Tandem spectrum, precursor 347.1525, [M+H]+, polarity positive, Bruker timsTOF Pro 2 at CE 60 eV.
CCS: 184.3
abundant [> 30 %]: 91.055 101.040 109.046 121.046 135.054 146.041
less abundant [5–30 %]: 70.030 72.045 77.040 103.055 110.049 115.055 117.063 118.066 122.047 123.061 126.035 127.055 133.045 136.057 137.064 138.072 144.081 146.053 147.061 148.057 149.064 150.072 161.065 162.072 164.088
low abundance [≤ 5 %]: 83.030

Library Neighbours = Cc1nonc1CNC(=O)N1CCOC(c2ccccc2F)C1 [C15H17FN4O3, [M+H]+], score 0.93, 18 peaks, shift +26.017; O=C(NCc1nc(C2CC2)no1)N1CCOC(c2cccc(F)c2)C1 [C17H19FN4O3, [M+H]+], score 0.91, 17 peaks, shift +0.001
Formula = C17H19FN4O3
Name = N-[(3-cyclopropyl-1,2,4-oxadiazol-5-yl)methyl]-2-(2-fluorophenyl)morpholine-4-carboxamide
Smiles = O=C(NCc1nc(C2CC2)no1)N1CCOC(c2ccccc2F)C1
